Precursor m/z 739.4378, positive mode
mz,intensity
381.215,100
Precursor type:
[2M+Na]+
Neutral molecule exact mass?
358.2256
What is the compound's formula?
C21H30N2O3
Instrument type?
Bruker timsTOF Pro 2
Which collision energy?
stepped 20/40/60 eV
CCS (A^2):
270.0
